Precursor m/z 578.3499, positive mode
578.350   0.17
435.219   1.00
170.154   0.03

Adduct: [M+H]+
Neutral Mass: 577.3428
Candidate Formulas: C33H44FN5O3 (-0.3 ppm), C26H55ClF2N3O2PS (+3.0 ppm), C21H48FN7O10 (-3.5 ppm); 100 CHNOPSFCl formulas within 5 ppm
Formula: C33H44FN5O3
Fragments: 435.219 C25H28FN4O2+; 170.154 C10H20NO+
Name: Belizatinib
Smiles: CC(C)NC(=O)C1CCC(n2c(NC(=O)c3ccc(F)cc3)nc3ccc(CN4CCC(C(C)(C)O)CC4)cc32)CC1
Instrument: Orbitrap ID-X
Collision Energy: NCE 20%
